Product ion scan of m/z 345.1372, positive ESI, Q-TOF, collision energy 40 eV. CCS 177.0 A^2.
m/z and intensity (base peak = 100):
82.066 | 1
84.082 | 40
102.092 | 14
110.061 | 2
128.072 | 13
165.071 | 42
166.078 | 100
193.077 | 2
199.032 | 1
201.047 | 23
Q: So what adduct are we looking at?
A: [M+H]+
Q: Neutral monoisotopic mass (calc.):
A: 344.1292
Q: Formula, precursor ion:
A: C19H22ClN2O2+
Q: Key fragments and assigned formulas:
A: 201.047 C13H10Cl+, 166.078 C13H10+, 165.071 C13H9+, 128.072 C6H10NO2+, 102.092 C5H12NO+, 84.082 C5H10N+
Q: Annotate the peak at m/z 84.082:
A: C5H10N+
Q: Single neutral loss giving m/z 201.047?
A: C6H12N2O2
Q: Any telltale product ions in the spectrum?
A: 84.082 = tetrahydropyridinium (piperidine type)
Q: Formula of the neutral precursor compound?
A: C19H21ClN2O2
Q: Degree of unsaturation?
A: 10
Q: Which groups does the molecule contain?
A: alcohol; urea; benzene ring; piperidine; aryl chloride
Q: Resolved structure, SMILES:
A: O=C(NCc1ccccc1-c1ccc(Cl)cc1)N1CCC(O)CC1
